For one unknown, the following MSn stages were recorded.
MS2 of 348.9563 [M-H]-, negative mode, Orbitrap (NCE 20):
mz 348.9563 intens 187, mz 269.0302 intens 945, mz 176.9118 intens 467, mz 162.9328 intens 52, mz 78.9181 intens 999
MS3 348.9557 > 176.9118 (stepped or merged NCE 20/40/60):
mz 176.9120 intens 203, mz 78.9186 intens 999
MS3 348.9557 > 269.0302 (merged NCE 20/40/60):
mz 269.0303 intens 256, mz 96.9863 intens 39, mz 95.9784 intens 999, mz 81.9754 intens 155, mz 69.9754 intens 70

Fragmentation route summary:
C10H8BrF2N4OS- -(C7H6F2N2O)-> C3H2BrN2S-
C10H8BrF2N4OS- -(BrH)-> C10H7F2N4OS-
{"formula": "C10H9BrF2N4OS", "smiles": "Cc1cc(C(F)F)nn1CC(=O)Nc1ncc(Br)s1", "name": "N-(5-bromo-1,3-thiazol-2-yl)-2-[3-(difluoromethyl)-5-methyl-1H-pyrazol-1-yl]acetamide"}
